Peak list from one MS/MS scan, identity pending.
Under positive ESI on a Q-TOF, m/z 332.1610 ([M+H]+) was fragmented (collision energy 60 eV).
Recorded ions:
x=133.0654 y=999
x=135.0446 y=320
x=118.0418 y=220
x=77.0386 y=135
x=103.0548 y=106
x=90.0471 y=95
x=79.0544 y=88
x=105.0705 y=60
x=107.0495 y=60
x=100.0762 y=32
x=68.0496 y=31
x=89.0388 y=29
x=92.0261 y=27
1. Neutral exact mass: 331.1532
2. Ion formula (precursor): C17H22N3O4+
3. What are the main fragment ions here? 118.0418 C6H4N3+; 107.0495 C7H7O+; 90.0471 C7H6+; 79.0544 C6H7+; 77.0386 C6H5+
4. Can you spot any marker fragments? 77.0386 = phenyl
5. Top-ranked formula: C17H21N3O4
6. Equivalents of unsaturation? 9
7. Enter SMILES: COc1ccc(-c2cnc(CN3CC(OC)CC3C(N)=O)o2)cc1
